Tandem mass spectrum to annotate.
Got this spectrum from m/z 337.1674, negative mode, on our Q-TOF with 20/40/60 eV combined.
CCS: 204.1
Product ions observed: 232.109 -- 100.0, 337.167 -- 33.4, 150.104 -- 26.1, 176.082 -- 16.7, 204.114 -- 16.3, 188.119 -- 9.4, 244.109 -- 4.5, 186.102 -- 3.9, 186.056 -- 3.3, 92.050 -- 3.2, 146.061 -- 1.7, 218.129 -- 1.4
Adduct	[M-H]-
Neutral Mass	338.1743
Precursor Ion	C19H21N4O2-
Fragments	232.109 C12H14N3O2-, 176.082 C9H10N3O-, 150.104 C8H12N3-
Formula	C19H22N4O2
Rdbe	11
Groups	amide, lactam, benzene ring, pyrazole
Smiles	O=C(Nc1cc(C2CCCC2)[nH]n1)C1CC(=O)N(c2ccccc2)C1
